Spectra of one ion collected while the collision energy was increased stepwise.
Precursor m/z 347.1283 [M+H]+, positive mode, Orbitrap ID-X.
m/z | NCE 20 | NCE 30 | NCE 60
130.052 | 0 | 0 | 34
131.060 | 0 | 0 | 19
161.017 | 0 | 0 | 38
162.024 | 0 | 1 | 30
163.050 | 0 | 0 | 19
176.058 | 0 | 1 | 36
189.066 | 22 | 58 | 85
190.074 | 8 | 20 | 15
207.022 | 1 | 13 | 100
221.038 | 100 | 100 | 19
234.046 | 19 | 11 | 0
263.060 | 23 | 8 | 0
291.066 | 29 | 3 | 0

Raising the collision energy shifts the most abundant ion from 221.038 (C10H9N2O2S+) to 207.022 (C9H7N2O2S+).
{"fragments": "291.066 C11H11N6O2S+; 221.038 C10H9N2O2S+; 207.022 C9H7N2O2S+; 190.074 C10H10N2O2+; 189.066 C10H9N2O2+; 176.058 C9H8N2O2+; 163.050 C8H7N2O2+; 162.024 C8H6N2S+", "formula": "C15H18N6O2S", "smiles": "COC(=O)c1cccn2cc(CSc3nnnn3C(C)(C)C)nc12"}
